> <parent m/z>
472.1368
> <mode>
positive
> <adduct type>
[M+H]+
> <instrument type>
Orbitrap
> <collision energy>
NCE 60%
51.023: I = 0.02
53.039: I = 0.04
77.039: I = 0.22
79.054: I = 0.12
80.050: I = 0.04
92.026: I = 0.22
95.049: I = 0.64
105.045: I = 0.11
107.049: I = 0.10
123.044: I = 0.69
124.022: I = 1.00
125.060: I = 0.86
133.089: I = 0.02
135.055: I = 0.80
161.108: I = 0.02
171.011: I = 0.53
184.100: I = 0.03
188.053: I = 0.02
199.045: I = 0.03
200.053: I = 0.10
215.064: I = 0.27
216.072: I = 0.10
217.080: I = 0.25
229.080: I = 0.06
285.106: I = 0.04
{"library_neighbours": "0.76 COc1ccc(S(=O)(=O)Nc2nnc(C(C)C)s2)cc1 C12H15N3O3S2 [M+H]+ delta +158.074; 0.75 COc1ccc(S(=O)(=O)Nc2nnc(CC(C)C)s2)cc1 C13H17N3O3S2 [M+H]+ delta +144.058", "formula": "C23H25N3O4S2", "fragments": "217.080 C12H13N2S+, 215.064 C12H11N2S+, 171.011 C7H7O3S+, 124.022 C6H6NS+, 95.049 C6H7O+", "smiles": "Nc1ccc(Sc2ccc(NC(=O)CCCNS(=O)(=O)c3ccc(OC)cc3)cc2)cc1", "name": "BI-6C9"}
